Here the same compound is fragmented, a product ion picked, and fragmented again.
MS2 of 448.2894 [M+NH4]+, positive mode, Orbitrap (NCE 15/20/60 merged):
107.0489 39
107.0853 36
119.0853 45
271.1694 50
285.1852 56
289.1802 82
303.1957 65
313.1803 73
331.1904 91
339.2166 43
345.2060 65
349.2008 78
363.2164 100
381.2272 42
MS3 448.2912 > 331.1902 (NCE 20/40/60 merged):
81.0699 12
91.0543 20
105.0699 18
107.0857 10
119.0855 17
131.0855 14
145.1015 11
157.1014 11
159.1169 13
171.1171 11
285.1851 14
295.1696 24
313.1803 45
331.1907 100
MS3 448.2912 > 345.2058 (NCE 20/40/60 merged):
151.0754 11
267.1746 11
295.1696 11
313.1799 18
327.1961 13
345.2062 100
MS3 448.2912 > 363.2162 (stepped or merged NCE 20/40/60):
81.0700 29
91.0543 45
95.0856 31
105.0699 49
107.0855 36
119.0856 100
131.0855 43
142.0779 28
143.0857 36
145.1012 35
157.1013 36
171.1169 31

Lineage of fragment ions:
C22H42NO8+ -(C2H15NO4)-> C20H27O4+
C22H42NO8+ -(CH13NO4)-> C21H29O4+
C22H42NO8+ -(CH11NO3)-> C21H31O5+
1. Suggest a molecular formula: C22H38O8
2. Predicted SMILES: COC1OC(OC)C(O)(CCC2(C)C(C)CCC3(C)C2CC(O)C(O)C32CO2)C1O
